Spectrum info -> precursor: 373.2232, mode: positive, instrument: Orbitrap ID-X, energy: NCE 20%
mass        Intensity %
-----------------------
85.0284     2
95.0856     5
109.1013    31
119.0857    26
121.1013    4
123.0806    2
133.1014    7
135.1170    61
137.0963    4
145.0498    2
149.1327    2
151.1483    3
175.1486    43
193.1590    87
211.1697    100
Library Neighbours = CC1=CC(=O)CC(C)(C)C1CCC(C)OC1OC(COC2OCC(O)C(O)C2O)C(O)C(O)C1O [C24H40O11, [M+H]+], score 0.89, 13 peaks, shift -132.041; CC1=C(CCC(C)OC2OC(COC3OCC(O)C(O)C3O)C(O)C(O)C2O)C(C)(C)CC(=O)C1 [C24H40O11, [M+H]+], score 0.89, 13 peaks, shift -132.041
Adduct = [M+H]+
Formula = C19H32O7
Fragments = 211.1697 C13H23O2+, 193.1590 C13H21O+, 175.1486 C13H19+, 135.1170 C10H15+, 109.1013 C8H13+
Np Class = Terpenoids > Apocarotenoids
Smiles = CC1=CC(=O)CC(C)(C)C1CCC(C)OC1OC(CO)C(O)C(O)C1O
Name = 3,5,5-Trimethyl-4-[3-(beta-D-glucopyranosyloxy)butyl]-2-cyclohexene-1-one
Reported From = Epimedium sagittatum, Epimedium grandiflorum
